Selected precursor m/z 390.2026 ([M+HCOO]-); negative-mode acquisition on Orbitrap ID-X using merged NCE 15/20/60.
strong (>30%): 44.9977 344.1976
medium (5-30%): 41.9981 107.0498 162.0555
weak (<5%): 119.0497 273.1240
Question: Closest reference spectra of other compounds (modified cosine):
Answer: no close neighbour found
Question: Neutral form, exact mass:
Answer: 345.2052
Question: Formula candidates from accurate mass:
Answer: C17H29F2N3S (-1.8 ppm), C12H24FN9O2 (+2.0 ppm), C19H27N3O3 (-2.4 ppm), C19H30ClF2N (+2.6 ppm), C12H27N9OS (-4.4 ppm); 14 CHNOPSFCl formulas within 5 ppm
Question: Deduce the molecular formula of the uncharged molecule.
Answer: C19H27N3O3
Question: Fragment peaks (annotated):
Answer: 344.1976 C19H26N3O3-; 162.0555 C9H8NO2-; 107.0498 C7H7O-
Question: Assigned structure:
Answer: O=C(NCCc1cccc(O)c1)N1CCC(C(=O)N2CCCC2)CC1
